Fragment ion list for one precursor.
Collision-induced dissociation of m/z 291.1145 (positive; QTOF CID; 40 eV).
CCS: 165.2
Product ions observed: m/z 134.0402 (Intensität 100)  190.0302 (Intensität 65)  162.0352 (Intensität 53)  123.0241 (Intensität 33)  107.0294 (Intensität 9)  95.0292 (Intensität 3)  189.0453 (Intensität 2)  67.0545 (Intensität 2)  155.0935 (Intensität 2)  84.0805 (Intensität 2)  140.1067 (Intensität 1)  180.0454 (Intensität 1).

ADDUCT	[M+H]+
NEUTRAL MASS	290.1067
PRECURSOR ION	C15H16FN2O3+
FRAGMENTS	190.0302 C10H5FNO2+; 162.0352 C9H5FNO+; 134.0402 C8H5FN+; 95.0292 C6H4F+
FORMULA	C15H15FN2O3
RDBE	9
GROUPS	amide; alcohol; benzene ring; aryl fluoride
SMILES	O=C(NC1CCCC1O)c1ncoc1-c1ccc(F)cc1
